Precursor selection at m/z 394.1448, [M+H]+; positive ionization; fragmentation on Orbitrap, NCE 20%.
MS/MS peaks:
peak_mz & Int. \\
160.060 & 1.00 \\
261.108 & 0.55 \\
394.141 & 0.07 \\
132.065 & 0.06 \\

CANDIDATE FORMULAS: C14H30F2NO3PS2 (+0.6 ppm), C13H18F3N7O4 (+0.7 ppm), C14H23N3O10 (-2.1 ppm), C14H26ClF2NO7 (+2.4 ppm); 63 CHNOPSFCl formulas within 5 ppm
FORMULA: C14H23N3O10
FRAGMENTS: 261.108 C10H17N2O6+, 160.060 C6H10NO4+, 132.065 C5H10NO3+
GROUPS: carboxylic acid, tertiary amine
SMILES: O=C(O)CN(CCN(CC(=O)O)CC(=O)O)CCN(CC(=O)O)CC(=O)O
NAME: Pentetic acid
